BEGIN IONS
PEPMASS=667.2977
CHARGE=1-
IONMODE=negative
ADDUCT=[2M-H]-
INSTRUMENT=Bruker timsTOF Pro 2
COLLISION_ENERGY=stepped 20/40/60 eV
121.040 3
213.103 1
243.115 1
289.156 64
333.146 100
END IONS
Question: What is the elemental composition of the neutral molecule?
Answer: C17H22N2O5
Question: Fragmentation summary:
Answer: 333.146 C17H21N2O5-; 289.156 C16H21N2O3-
Question: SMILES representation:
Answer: CCOC1CC(NC(=O)c2ccc(C(=O)O)cn2)C12CCOCC2
